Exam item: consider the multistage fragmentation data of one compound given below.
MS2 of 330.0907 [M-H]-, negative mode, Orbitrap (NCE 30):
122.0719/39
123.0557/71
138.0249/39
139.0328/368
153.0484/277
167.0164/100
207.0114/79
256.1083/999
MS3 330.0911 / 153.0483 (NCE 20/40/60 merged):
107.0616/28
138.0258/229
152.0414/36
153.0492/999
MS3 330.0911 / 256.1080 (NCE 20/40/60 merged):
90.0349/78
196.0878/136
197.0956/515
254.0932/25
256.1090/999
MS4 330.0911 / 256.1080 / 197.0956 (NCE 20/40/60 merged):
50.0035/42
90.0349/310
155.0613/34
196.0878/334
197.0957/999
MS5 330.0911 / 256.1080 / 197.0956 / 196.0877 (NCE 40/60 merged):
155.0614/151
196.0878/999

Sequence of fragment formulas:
C16H16N3O3S-, minus C9H7NO3 gives C7H9N2S-
{"formula": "C16H17N3O3S", "smiles": "COC(=O)c1cccc(NC(=O)CSc2cc(C)nc(C)n2)c1"}
